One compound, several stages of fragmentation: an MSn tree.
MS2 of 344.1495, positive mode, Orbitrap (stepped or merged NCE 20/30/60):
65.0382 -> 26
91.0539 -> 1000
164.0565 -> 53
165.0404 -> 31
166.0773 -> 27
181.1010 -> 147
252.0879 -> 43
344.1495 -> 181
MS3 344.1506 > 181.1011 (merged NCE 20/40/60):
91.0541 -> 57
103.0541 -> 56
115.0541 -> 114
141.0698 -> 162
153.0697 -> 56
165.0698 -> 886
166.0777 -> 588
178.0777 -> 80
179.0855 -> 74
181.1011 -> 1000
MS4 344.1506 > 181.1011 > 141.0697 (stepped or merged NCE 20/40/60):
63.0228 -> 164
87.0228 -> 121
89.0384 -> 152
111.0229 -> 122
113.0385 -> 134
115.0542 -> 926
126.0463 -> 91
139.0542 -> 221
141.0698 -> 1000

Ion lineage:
C20H18N5O+ -(C6H5N5O)-> C14H13+ -(C3H4)-> C11H9+
1. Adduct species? [M+H]+
2. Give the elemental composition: C20H17N5O
3. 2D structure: O=C(c1nc2ncccn2n1)N(Cc1ccccc1)Cc1ccccc1
